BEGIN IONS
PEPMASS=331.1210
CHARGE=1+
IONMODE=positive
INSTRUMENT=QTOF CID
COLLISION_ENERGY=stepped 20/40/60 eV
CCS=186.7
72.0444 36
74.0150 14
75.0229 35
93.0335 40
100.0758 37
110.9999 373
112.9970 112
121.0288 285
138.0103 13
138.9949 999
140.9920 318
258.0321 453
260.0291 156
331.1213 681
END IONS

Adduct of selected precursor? [M+H]+. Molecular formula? C18H19ClN2O2. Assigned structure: CCN(CC)C(=O)c1ccc(NC(=O)c2ccc(Cl)cc2)cc1.
